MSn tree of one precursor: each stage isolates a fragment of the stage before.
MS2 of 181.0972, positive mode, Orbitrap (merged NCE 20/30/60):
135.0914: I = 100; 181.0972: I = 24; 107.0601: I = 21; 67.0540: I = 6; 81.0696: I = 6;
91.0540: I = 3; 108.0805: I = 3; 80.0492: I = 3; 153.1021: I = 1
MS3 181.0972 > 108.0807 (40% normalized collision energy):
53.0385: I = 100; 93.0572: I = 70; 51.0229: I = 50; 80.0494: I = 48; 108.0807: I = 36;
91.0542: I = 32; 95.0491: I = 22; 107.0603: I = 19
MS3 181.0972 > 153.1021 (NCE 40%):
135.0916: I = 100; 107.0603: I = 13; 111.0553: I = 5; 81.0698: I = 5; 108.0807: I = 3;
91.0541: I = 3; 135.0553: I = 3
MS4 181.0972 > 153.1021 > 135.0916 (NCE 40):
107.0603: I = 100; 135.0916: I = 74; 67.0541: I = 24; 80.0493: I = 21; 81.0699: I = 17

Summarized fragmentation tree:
C9H13N2O2+ -(CO)-> C8H13N2O+ -(H2O)-> C8H11N2+
Question: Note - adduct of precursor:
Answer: [M+H]+
Question: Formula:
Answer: C9H12N2O2
Question: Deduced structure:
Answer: O=C(O)Cc1n[nH]c2c1CCCC2
